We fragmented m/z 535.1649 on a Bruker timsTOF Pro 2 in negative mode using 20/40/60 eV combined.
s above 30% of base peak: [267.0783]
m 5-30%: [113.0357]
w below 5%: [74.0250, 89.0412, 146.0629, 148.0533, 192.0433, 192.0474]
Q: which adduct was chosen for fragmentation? [2M-H]-. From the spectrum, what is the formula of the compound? C12H13FN2O4. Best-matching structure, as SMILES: c1cc(F)c(C(=O)NCC(=O)NCC(=O)O)cc1C.
